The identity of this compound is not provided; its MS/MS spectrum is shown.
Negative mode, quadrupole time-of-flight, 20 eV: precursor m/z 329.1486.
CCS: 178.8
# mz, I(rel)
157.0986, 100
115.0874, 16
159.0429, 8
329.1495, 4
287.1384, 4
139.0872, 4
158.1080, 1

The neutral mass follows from [M-H]- as 329.1486 + 1.0073 = 330.1559 Da.
47 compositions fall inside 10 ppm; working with C16H21F3N2O2 (+1.1 ppm; RDBE 6).
Formulas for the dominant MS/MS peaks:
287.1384 C14H18F3N2O-, loss of ketene (C2H2O)
159.0429 C8H6F3-, loss of C8H14N2O2
157.0986 C7H13N2O2-, loss of C9H7F3
139.0872 C7H11N2O-, loss of C9H9F3O
115.0874 C5H11N2O-, loss of C11H9F3O
Product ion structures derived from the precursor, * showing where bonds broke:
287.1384 *NC(C(=O)NCCc1ccc(C(F)(F)F)cc1)C(C)C
159.0429 *Cc1ccc(C(F)(F)F)cc1
157.0986 *NC(=O)C(NC(C)=O)C(C)C
139.0872 *CCNC(=O)C(N*)C(C)C
Structure: CC(=O)NC(C(=O)NCCc1ccc(C(F)(F)F)cc1)C(C)C (C16H21F3N2O2).
